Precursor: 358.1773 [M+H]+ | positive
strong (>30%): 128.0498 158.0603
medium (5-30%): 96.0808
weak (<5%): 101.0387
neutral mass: 357.1689
candidate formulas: C18H28ClNO4 (-1.9 ppm), C19H23N3O4 (+3.3 ppm), C16H33ClFNS2 (-7.5 ppm); 53 CHNOPSFCl formulas within 10 ppm
formula: C19H23N3O4
fragments: 158.0603 C10H8NO+; 128.0498 C9H6N+; 96.0808 C6H10N+
smiles: C1CCC(O)(CC(=O)NC)CN1C(=O)Cn1ccc2ccccc2c1=O
instrument: Bruker timsTOF Pro 2
collision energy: 60 eV
ccs: 177.6
